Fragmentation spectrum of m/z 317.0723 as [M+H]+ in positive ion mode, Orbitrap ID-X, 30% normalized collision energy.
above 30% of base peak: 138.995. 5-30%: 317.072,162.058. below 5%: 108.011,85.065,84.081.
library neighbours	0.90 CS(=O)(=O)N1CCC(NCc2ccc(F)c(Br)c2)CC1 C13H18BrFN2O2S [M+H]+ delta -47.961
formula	C13H17ClN2O3S
diagnostic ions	84.081 = tetrahydropyridinium (piperidine type)
smiles	CS(=O)(=O)N1CCCC(NC(=O)c2cccc(Cl)c2)C1
